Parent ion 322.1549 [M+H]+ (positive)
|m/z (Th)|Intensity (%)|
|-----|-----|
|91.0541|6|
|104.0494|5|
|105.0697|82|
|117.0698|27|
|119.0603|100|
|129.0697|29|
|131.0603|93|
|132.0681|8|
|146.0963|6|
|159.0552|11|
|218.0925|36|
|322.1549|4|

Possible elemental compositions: C19H19N3O2 (-0.3 ppm), C12H24F4NO2P (-1.4 ppm), C11H23N5O4S (+1.7 ppm), C13H24ClF4NO (-2.0 ppm); 17 CHNOPSFCl formulas within 5 ppm
Molecular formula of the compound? C19H19N3O2
Assign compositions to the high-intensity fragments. 131.0603 C8H7N2+; 119.0603 C7H7N2+; 105.0697 C8H9+
Groups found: amide; benzene ring; imidazole
Structural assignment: O=C(Cn1cnc2ccccc21)NCC1Cc2ccccc2CO1
Instrument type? Orbitrap ID-X
Energy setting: 60% (normalized)
